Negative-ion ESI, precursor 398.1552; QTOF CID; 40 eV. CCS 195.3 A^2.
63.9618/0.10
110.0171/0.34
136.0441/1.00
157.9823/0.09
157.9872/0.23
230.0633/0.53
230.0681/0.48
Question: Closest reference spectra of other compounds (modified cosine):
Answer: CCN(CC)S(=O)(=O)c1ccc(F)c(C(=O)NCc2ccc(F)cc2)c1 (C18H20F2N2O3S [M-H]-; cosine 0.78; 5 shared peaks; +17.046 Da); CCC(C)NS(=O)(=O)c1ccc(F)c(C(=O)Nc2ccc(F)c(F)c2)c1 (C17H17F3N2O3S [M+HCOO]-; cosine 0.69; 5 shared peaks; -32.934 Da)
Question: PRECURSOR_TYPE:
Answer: [M-H]-
Question: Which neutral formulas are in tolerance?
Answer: C21H22F5NO (+0.8 ppm), C18H26FN3O4S (-0.8 ppm), C14H27F5NO4P (+6.7 ppm); 107 CHNOPSFCl formulas within 10 ppm
Question: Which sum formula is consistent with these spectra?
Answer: C18H26FN3O4S
Question: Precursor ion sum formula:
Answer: C18H25FN3O4S-
Question: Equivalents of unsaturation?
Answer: 7
Question: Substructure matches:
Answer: amide; sulfonamide; benzene ring; pyrrolidine; aryl fluoride
Question: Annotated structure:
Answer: CCN(CC)S(=O)(=O)c1ccc(F)c(C(=O)NCCC(=O)N2CCCC2)c1
